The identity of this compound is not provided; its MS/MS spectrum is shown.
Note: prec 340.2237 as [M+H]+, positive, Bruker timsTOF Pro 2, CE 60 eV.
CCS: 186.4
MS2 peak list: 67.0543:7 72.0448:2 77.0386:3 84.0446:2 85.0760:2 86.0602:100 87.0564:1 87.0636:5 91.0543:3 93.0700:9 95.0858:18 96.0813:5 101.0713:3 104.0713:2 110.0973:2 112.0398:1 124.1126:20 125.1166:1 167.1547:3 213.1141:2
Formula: C17H29N3O4
Smiles: COC(=O)CCNC(=O)CN1CCN(C(C)=O)C2(CCCCC2)C1
